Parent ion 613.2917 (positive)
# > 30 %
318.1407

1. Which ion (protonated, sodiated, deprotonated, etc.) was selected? [2M+Na]+
2. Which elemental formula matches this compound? C12H20F3N3O2
3. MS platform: Bruker timsTOF Pro 2
4. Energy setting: 40 eV
5. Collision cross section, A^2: 233.2
